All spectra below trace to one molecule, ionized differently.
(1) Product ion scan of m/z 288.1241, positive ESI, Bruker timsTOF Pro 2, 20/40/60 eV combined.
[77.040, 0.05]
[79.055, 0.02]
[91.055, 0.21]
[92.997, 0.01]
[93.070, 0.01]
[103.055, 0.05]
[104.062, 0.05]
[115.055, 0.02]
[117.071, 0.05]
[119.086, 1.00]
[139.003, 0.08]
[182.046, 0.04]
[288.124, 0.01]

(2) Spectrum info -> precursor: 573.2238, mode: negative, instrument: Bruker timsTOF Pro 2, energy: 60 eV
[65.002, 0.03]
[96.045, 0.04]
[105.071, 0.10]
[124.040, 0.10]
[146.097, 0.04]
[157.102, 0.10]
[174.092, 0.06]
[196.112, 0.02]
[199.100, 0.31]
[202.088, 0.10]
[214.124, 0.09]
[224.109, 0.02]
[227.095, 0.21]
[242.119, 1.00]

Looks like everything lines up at 287.1168 from 288.1241 as [M+H]+, 287.1155 from 573.2238 as [2M-H]- neutral.
What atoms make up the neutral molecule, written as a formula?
C16H17NO4
Assign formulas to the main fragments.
from the [M+H]+ precursor, 139.003 C6H3O4+; 119.086 C9H11+; 117.071 C9H9+; 104.062 C8H8+; 91.055 C7H7+
Which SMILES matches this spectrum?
Cc1ccc(C)c(CN(C)C(=O)c2cc(C(=O)O)co2)c1
